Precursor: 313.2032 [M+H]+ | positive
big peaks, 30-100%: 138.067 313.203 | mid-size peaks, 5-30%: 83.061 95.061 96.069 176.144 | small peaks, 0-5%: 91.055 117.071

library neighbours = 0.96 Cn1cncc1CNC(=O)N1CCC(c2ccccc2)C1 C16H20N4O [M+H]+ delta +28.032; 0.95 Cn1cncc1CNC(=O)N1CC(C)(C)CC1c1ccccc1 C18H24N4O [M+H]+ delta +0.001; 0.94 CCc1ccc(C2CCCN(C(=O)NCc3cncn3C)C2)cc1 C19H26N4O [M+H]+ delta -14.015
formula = C18H24N4O
diagnostic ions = 91.055 = benzyl/tropylium
smiles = Cn1cncc1CNC(=O)N1CCCC1(C)Cc1ccccc1
name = 2-benzyl-2-methyl-N-[(1-methyl-1H-imidazol-5-yl)methyl]pyrrolidine-1-carboxamide
instrument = Bruker timsTOF Pro 2
collision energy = 20/40/60 eV combined
ccs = 176.6
